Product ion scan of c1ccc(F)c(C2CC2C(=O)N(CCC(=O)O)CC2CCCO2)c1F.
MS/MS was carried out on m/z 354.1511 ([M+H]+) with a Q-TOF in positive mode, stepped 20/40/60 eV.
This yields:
85.0661:2 114.0923:17 127.0365:53 133.0459:33 151.0364:6 153.0519:47 156.1028:3 174.1134:32 181.0465:58 294.1315:8 336.1420:9 354.1520:100
